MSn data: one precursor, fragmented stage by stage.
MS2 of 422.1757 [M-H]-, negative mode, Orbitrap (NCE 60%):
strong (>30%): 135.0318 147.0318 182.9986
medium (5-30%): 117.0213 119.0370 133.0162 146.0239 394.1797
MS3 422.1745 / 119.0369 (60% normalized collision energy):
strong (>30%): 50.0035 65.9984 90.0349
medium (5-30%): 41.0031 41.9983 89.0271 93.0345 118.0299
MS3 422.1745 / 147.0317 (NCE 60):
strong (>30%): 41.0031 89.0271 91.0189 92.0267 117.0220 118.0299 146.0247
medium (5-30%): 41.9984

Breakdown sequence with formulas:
C20H28N3O5S-, minus C13H23N2O4S gives C7H5NO-
C20H28N3O5S-, minus C12H23N2O3S gives C8H5NO2-
Formula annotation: C20H29N3O5S
What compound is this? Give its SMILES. CCCN(CCC)C(=O)C1CCN(S(=O)(=O)c2ccc3c(c2)NC(=O)CO3)CC1
Compound: 1-[(3-oxo-3,4-dihydro-2H-1,4-benzoxazin-6-yl)sulfonyl]-N,N-dipropylpiperidine-4-carboxamide
